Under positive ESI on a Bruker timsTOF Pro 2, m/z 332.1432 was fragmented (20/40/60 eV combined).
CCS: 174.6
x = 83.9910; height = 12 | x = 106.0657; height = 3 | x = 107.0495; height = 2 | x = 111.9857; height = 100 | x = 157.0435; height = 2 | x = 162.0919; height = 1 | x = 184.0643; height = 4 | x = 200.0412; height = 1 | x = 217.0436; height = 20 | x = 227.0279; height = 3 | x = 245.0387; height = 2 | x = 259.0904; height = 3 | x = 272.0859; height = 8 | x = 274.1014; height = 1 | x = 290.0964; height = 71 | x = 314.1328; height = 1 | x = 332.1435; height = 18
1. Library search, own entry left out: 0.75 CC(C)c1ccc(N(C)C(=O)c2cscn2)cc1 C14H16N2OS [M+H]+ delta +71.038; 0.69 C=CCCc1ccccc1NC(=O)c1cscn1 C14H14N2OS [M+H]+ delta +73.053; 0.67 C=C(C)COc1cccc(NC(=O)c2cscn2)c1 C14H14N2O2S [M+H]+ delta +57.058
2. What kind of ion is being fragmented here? [M+H]+
3. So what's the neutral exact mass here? 331.1354
4. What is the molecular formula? C17H21N3O2S
5. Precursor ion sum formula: C17H22N3O2S+
6. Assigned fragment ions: 290.0964 C14H16N3O2S+, 272.0859 C14H14N3OS+, 217.0436 C11H9N2OS+, 111.9857 C4H2NOS+, 83.9910 C3H2NS+
7. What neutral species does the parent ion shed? C3H6 (propene) to 290.0964
8. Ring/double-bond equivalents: 9
9. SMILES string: CC(C)N(C(=O)c1cscn1)c1ccc(CC(=O)N(C)C)cc1
